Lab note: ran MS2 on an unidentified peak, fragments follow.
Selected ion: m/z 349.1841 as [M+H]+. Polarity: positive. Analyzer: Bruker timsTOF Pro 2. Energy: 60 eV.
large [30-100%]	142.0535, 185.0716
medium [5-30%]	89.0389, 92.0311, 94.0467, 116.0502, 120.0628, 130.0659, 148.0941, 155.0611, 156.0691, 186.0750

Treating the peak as [M+H]+ leaves a neutral of 349.1841 - 1.0073 = 348.1768 Da.
45 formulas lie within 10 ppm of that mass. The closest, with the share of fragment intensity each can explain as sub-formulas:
C13H20N10O2 -0.7 ppm, 94%
C18H22F2N4O +1.9 ppm, 100%
C10H21FN10O3 -4.0 ppm, 81%
C11H19F3N10 +6.3 ppm, 95%
C17H24N4O4 -8.4 ppm, 82%
C18H22F2N4O is favoured by the fragmentation data (+1.9 ppm; RDBE 9).
Formulas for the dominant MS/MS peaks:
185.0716 C11H9N2O+, loss of C7H14F2N2
156.0691 C7H9FN2O+, loss of C11H14FN2
148.0941 C7H12F2N+, loss of C11H11N3O
142.0535 C6H7FN2O+, loss of C12H16FN2
120.0628 C5H8F2N+, loss of C13H15N3O
94.0467 C3H6F2N+, loss of C15H17N3O
92.0311 C3H4F2N+, loss of C15H19N3O
Possible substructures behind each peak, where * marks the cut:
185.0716 *C(=O)c1cc(C)n(-c2ccccc2)n1
148.0941 *C1CCN(CC(F)F)CC1
The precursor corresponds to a C18H22F2N4O species with structure Cc1cc(C(=O)NC2CCN(CC(F)F)CC2)nn1-c1ccccc1.
